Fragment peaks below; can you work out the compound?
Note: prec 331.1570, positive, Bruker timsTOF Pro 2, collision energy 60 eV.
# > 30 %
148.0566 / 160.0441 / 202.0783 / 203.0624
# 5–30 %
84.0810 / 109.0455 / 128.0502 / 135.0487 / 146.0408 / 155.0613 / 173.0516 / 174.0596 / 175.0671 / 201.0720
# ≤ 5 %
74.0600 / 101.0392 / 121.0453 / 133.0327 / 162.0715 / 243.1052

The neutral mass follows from [M+H]+ as 331.1570 - 1.0073 = 330.1497 Da.
50 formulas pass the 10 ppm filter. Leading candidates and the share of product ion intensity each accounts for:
C8H21F2N8O2P +1.2 ppm, 93%
C17H19FN4O2 +1.6 ppm, 100%
C10H16F2N10O +6.2 ppm, 97%
The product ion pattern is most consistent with C17H19FN4O2 (mass error +1.6 ppm, RDBE 10).
Explaining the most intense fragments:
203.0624 C11H8FN2O+, loss of C6H12N2O
202.0783 C11H9FN3+, loss of C6H11NO2
175.0671 C10H8FN2+, loss of C7H12N2O2
160.0441 C9H5FN2+, loss of C8H15N2O2
84.0810 C5H10N+, loss of C12H10FN3O2
Cleavage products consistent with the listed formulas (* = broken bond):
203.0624 *C(=O)c1ccn(-c2ccc(F)cc2C)n1
175.0671 *c1ccn(-c2ccc(F)cc2C)n1
160.0441 *c1ccn(-c2ccc(F)cc2*)n1
Final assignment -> 4-[1-(4-fluoro-2-methylphenyl)-1H-pyrazole-3-carbonyl]-3-methyl-1,4-diazepan-2-one, C17H19FN4O2, Cc1cc(F)ccc1-n1ccc(C(=O)N2CCCNC(=O)C2C)n1
